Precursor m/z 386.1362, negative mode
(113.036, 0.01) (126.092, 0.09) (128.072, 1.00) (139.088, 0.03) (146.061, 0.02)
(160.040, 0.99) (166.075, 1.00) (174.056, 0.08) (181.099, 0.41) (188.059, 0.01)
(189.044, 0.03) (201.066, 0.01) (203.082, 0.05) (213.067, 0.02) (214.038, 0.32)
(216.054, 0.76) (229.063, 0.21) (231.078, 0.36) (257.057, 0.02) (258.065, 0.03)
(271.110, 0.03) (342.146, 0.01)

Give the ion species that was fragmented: [M-H]-
Possible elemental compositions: C10H23FN7O6P (+0.9 ppm), C19H21N3O6 (+1.1 ppm), C16H26Cl2F3N3 (-5.5 ppm), C23H21N3OS (+7.6 ppm); 107 CHNOPSFCl formulas within 10 ppm
Based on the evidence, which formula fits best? C19H21N3O6
Write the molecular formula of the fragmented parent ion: C19H20N3O6-
Annotated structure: CN(CC(=O)N1CCCC(C(=O)O)C1)C(=O)c1ccc2c(c1)C(=O)N(C)C2=O
Instrument: Bruker timsTOF Pro 2
Energy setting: 40 eV
Collision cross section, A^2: 181.3
